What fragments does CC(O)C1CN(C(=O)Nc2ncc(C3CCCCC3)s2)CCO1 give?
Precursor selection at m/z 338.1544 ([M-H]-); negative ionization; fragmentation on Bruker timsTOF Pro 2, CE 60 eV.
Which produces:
peak_mz	Intensity	Annotation
97.995	999	C3H2N2S-
94.066	331	C6H8N-
82.066	196	C5H8N-
73.030	98	C3H5O2-
92.051	80	C6H6N-
198.087	61
112.076	52	C6H10NO-
147.094	51
84.046	38	C4H6NO-
154.062	37
180.072	35
99.004	31	C3H3N2S-
181.081	27	C9H13N2S-
66.035	26	C4H4N-
Collision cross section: 189.6
